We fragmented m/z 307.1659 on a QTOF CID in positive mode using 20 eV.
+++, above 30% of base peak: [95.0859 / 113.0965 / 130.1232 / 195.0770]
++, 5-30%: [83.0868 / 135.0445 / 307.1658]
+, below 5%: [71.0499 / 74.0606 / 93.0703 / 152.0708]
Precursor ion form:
[M+H]+
neutral_monoisotopic_mass:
306.1580
Elemental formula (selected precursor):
C16H23N2O4+
Interpreted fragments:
195.0770 C9H11N2O3+, 152.0708 C8H10NO2+, 135.0445 C8H7O2+, 130.1232 C7H16NO+, 113.0965 C7H13O+, 95.0859 C7H11+, 83.0868 C6H11+
Molecular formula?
C16H22N2O4
Hydrogen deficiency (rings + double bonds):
7
Which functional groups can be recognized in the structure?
carboxylic acid; urea; benzene ring
Annotated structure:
CCC1CC(NC(=O)NCc2ccc(C(=O)O)cc2)CCO1
